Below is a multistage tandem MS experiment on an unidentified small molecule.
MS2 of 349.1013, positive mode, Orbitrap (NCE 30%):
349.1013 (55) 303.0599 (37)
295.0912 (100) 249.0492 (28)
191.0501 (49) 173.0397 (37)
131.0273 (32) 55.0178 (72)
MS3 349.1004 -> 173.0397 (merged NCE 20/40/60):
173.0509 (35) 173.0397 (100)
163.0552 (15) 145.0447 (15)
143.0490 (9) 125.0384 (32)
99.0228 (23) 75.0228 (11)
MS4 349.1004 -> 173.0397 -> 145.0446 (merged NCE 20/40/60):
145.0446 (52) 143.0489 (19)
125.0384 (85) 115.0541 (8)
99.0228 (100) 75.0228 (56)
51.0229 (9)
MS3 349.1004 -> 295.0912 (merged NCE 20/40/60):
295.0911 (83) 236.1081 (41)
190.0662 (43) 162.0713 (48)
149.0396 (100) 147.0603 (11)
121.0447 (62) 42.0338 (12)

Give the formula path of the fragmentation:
C17H18FN2O3S+ -(C6H12N2O2S)-> C11H6FO+ -(CO)-> C10H6F+
C17H18FN2O3S+ -(C3H2O)-> C14H16FN2O2S+
Ion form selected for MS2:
[M+H]+
State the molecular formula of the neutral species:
C17H17FN2O3S
What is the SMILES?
CCOC(=O)C1=C(C)N=C2SCCC(=O)N2C1c1cccc(F)c1
